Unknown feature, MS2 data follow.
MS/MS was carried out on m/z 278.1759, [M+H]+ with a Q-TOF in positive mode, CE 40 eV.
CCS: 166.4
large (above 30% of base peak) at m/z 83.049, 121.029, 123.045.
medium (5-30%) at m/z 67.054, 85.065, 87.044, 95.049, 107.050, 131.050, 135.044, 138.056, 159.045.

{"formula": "C16H23NO3", "smiles": "CCC(C)NC(=O)c1ccccc1OCC1CCCO1"}
